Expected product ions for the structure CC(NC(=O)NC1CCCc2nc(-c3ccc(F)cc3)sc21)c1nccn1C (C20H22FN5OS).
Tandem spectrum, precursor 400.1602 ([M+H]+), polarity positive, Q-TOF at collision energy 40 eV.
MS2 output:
109.076 | 32 [C6H9N2+] / 111.027 | 12 / 139.002 | 2
152.083 | 4 [C7H10N3O+] / 232.060 | 100 [C13H11FNS+]
CCS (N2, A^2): 197.7
